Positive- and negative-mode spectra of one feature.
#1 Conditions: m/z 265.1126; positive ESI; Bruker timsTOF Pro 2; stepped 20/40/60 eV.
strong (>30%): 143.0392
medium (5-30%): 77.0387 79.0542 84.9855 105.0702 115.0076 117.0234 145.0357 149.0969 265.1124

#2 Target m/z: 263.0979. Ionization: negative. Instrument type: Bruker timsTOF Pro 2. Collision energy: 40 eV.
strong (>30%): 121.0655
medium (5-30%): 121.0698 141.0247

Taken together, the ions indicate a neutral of 264.1053 from 265.1126 as [M+H]+; 264.1052 from 263.0979 as [M-H]-.
{"formula": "C12H16N4OS", "fragments": "from the [M-H]- precursor, 141.0247 C4H5N4S-, 121.0655 C8H9O-", "smiles": "Cc1cccc(C)c1OCCSc1nnc(N)[nH]1"}
